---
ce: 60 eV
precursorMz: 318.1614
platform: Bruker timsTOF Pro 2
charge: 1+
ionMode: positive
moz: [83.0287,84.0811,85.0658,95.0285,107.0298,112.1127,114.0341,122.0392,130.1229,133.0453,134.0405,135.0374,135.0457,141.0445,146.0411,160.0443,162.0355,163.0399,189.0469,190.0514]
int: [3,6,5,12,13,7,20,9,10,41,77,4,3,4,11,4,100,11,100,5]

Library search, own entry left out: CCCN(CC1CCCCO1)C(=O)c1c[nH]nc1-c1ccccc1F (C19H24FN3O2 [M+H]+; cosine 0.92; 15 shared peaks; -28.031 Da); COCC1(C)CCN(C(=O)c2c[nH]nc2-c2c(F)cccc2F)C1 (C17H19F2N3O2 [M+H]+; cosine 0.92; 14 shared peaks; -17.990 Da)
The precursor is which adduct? [M+H]+
Formula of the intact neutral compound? C17H20FN3O2
Annotated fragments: 189.0469 C10H6FN2O+; 146.0411 C9H5FN+; 130.1229 C7H16NO+; 112.1127 C7H14N+; 95.0285 C6H4F+
Enter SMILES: CCN(CC1CCCO1)C(=O)c1c[nH]nc1-c1ccccc1F
